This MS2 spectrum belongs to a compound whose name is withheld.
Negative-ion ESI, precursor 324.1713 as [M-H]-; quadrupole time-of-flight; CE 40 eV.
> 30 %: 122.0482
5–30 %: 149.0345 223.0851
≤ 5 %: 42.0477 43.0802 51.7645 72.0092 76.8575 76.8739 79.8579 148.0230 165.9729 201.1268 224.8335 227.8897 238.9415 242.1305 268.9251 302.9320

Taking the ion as [M-H]-, the neutral mass is 324.1713 + 1.0073 = 325.1786 Da.
10 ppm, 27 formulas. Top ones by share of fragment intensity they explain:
C19H23N3O2 -1.4 ppm, 88%
C12H20FN9O +3.4 ppm, 90%
C17H28NO3P -6.5 ppm, 88%
Coverage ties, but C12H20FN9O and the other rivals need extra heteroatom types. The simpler C19H23N3O2 is right (-1.4 ppm; RDBE 10).
Diagnostic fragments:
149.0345 C7H5N2O2-, loss of C12H17N
122.0482 C6H6N2O-, loss of C13H16NO
Solution: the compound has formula C19H23N3O2 and SMILES COc1ccc(NC(=O)N2CC(c3ccccc3)CC2C)c(C)n1.
